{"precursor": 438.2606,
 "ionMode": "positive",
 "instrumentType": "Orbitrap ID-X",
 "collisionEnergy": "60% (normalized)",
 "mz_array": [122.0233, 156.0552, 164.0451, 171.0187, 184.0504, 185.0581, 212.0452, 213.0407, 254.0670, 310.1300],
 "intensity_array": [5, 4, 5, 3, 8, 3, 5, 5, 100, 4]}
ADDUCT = [M+H]+
FORMULA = C23H31N7O2
CLASS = Pyrazolylpyridines
SMILES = C1CN(C(=O)c2cnn(-c3cc(-c4nc(C(C)(C)C)no4)ccn3)c2C)CCN1CCC
